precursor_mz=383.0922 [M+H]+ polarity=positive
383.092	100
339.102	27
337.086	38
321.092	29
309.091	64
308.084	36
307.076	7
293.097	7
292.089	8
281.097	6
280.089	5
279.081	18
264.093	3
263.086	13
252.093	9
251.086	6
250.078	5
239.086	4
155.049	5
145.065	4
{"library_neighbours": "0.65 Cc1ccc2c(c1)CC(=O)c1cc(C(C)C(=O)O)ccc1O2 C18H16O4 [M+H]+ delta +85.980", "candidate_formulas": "C13H19FN2O8S (+0.8 ppm), C24H14O5 (+2.1 ppm), C16H15F5O5 (+2.5 ppm), C13H13F2N8O2P (-4.7 ppm); 90 CHNOPSFCl formulas within 5 ppm", "formula": "C24H14O5", "smiles": "O=C1OC2(c3ccc(O)cc3Oc3cc(O)ccc32)c2cccc3cccc1c23", "name": "Resorcinolnaphthalein", "instrument": "Orbitrap ID-X, MSn scans merged into one pseudo-MS2", "collision_energy": "merged NCE 20/40/60"}
